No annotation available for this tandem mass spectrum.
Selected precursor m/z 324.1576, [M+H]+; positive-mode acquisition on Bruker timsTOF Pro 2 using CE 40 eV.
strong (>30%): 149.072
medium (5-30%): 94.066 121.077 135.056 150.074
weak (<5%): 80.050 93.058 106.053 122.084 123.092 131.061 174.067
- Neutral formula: C16H17N7O
- Functional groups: amide, aniline nitrogen, benzene ring, pyridine
- Propose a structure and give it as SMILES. Cc1nnnn1-c1cccc(NC(=O)c2ccc(N(C)C)nc2)c1
